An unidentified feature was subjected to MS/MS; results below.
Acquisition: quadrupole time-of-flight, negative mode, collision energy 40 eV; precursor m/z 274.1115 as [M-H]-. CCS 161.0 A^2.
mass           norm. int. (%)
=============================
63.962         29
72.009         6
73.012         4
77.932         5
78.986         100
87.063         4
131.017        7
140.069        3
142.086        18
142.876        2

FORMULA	C12H21NO4S
SMILES	CC1CC(C)C(C(=O)NC2(C)CCS(=O)(=O)C2)O1
NAME	3,5-dimethyl-N-(3-methyl-1,1-dioxo-1lambda6-thiolan-3-yl)oxolane-2-carboxamide
